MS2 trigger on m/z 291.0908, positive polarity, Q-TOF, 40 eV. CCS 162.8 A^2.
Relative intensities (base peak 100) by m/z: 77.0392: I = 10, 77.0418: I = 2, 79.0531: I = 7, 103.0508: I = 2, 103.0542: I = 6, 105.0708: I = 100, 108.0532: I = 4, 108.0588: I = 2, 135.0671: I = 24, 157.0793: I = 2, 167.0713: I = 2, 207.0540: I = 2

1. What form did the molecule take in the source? [M+H]+
2. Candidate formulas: C13H14N4O2S (-0.8 ppm), C11H8F2N8 (-1.6 ppm), C7H19ClN4O4S (+6.8 ppm), C20H15Cl (-9.3 ppm); 49 CHNOPSFCl formulas within 10 ppm
3. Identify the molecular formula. C13H14N4O2S
4. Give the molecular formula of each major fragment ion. 105.0708 C8H9+; 103.0542 C8H7+; 79.0531 C6H7+; 77.0392 C6H5+
5. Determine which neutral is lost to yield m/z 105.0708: C5H6N4O2S
6. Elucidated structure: Cc1cccc(CS(=O)(=O)Nc2[nH]nc(C)c2C#N)c1
